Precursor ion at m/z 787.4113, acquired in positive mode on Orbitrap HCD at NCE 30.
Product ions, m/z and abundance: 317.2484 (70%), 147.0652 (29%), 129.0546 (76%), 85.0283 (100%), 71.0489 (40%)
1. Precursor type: [M+H]+
2. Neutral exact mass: 786.4038
3. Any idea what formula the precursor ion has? C39H63O16+
4. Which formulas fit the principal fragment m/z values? 317.2484 C21H33O2+; 147.0652 C6H11O4+; 129.0546 C6H9O3+; 85.0283 C4H5O2+; 71.0489 C4H7O+
5. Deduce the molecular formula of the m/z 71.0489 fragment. C4H7O+
6. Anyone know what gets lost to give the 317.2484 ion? C18H30O14
7. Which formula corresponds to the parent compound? C39H62O16
8. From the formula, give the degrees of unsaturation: 9
9. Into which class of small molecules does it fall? Lipids and lipid-like molecules > Steroids and steroid derivatives > Steroidal glycosides
10. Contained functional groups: ketone; alcohol; glycoside; steroid-type tetracycle
11. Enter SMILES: CC(=O)C1=CCC2C3CCC4CC(OC5OC(CO)C(OC6OC(C)C(O)C(O)C6O)C(O)C5OC5OC(CO)C(O)C(O)C5O)CCC4(C)C3CCC12C
